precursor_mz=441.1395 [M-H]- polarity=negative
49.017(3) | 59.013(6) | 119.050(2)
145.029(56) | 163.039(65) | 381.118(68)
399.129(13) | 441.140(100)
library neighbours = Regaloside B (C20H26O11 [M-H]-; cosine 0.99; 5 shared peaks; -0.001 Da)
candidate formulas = C12H29F2N4O7PS (+1.2 ppm), C20H26O11 (-1.7 ppm), C24H27ClN2O2S (-3.2 ppm); 130 CHNOPSFCl formulas within 5 ppm
formula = C20H26O11
precursor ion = C20H25O11-
fragments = 399.129 C18H23O10-, 381.118 C18H21O9-, 163.039 C9H7O3-, 145.029 C9H5O2-, 59.013 C2H3O2-
diagnostic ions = 163.039 = coumarate; 59.013 = acetate or sugar cross-ring ion
np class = Shikimates and Phenylpropanoids > Phenylpropanoids (C6-C3)
groups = ester, phenol, alcohol, glycoside, benzene ring
smiles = CC(=O)OCC(COC1OC(CO)C(O)C(O)C1O)OC(=O)C=Cc1ccc(O)cc1
name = Regaloside I
reported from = Lilium auratum
instrument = Orbitrap ID-X
collision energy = NCE 20%
